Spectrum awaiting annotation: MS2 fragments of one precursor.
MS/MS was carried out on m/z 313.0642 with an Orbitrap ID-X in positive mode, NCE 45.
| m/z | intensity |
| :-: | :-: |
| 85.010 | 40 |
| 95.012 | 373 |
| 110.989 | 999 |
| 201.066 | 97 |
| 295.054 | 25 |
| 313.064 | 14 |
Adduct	[M+H]+
Formula	C16H12N2O3S
Smiles	O=C(Nc1ccc(NC(=O)c2cccs2)cc1)c1ccco1
